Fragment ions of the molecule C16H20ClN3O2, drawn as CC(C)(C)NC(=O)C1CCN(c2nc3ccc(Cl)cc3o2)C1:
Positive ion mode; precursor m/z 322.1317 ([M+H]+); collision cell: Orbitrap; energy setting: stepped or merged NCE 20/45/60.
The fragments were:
{"Mz": [322.1314, 249.0428, 231.0322, 266.0692, 57.0697, 221.0479, 204.0211], "abundance": [100, 77, 43, 25, 17, 7, 4], "ion": ["C16H21ClN3O2+", "C12H10ClN2O2+", "C12H8ClN2O+", "C12H13ClN3O2+", "C4H9+", "C11H10ClN2O+", "C11H7ClNO+"]}
